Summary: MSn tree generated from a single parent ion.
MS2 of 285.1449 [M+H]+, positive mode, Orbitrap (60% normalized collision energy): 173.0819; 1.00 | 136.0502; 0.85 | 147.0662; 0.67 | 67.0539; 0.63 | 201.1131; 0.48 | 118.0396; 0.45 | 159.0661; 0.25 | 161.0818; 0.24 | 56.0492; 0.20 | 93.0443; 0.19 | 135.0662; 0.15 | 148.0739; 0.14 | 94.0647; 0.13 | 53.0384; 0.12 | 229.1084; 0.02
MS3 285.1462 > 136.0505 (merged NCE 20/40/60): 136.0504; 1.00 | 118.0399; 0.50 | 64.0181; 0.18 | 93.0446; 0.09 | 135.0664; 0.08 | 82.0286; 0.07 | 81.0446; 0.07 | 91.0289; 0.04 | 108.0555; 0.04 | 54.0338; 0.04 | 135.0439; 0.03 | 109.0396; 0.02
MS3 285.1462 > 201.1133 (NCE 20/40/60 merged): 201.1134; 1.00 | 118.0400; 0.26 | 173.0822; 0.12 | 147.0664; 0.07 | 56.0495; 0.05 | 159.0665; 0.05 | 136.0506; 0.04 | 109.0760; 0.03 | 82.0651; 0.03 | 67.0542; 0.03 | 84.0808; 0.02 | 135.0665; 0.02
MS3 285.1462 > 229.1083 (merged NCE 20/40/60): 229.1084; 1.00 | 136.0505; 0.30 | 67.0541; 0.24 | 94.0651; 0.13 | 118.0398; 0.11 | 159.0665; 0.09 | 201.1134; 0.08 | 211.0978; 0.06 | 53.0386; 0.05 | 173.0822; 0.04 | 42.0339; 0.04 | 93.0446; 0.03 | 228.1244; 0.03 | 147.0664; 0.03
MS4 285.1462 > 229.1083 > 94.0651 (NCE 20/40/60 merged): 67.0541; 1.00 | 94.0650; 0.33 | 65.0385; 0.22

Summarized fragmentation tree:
C14H17N6O+ -(C8H11N3)-> C6H6N3O+
C14H17N6O+ -(C3H4N2O)-> C11H13N4+
C14H17N6O+ -(C2H4N2)-> C12H13N4O+
Formula	C14H16N6O
Smiles	Cc1noc(C2CCCN(c3ncnc4[nH]ccc34)C2)n1
